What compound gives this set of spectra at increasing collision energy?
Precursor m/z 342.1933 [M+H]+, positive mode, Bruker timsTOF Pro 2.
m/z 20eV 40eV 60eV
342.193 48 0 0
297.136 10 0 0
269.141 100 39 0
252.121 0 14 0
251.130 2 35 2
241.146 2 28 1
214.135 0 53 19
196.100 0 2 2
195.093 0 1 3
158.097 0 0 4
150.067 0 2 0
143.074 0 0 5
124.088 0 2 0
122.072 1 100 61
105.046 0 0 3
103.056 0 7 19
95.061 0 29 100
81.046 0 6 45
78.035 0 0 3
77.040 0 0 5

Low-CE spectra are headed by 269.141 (C15H17N4O+); high-CE spectra are headed by 95.061 (C5H7N2+).
fragments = 269.141 C15H17N4O+; 251.130 C15H15N4+; 241.146 C14H17N4+; 214.135 C13H16N3+; 122.072 C6H8N3+; 103.056 C8H7+; 95.061 C5H7N2+; 81.046 C4H5N2+
formula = C18H23N5O2
smiles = n1c(C)cc(C(=O)NC(Cc2ccccc2)C(=O)N(C)C)nc1NC
name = N,N-dimethyl-2-{[6-methyl-2-(methylamino)pyrimidin-4-yl]formamido}-3-phenylpropanamide
